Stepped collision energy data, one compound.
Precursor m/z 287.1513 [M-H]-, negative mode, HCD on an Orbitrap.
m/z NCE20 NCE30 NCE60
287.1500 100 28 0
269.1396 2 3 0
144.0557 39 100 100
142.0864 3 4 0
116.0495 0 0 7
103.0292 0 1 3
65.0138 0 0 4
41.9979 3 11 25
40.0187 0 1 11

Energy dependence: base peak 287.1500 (C15H19N4O2-) at low CE -> 144.0557 (C8H6N3-) at high CE.
Question: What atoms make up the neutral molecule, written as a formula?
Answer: C15H20N4O2
Question: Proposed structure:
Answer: CCC(C)C(CO)NC(=O)c1cc(-c2ccccn2)n[nH]1
